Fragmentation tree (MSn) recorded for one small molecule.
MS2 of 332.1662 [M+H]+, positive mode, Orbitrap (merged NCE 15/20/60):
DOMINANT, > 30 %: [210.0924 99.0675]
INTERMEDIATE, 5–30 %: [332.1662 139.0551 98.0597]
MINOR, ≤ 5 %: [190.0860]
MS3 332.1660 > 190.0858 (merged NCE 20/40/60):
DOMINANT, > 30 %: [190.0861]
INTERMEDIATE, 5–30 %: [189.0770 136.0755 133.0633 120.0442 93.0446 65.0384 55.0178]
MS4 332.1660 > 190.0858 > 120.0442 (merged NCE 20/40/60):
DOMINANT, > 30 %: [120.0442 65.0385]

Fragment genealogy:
C19H23FNO3+ -(C8H11FO)-> C11H12NO2+
1. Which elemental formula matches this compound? C19H22FNO3
2. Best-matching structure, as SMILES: c1ccc(OC(C)C(=O)NCCOc2cc(C)cc(C)c2)c(F)c1
